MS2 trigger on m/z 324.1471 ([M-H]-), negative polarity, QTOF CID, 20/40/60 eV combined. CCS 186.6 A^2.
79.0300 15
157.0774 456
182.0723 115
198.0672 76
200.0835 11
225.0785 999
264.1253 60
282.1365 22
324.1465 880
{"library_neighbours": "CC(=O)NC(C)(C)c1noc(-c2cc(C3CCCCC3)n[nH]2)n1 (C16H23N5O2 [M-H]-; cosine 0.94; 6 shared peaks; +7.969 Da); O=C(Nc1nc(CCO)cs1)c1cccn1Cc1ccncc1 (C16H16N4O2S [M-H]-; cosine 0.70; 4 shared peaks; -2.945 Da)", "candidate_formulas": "C17H19N5O2 (+1.5 ppm), C13H24FNO7 (+2.1 ppm), C17H27NOS2 (+3.0 ppm), C16H23NO6 (+5.7 ppm), C12H25FN3O4P (-7.1 ppm); 31 CHNOPSFCl formulas within 10 ppm", "formula": "C17H19N5O2", "fragments": "264.1253 C15H14N5-, 225.0785 C12H9N4O-, 157.0774 C10H9N2-", "groups": "amide; benzene ring; pyrazole", "smiles": "CC(=O)NC(C)(C)c1noc(-c2[nH]nc(-c3ccccc3)c2C)n1"}
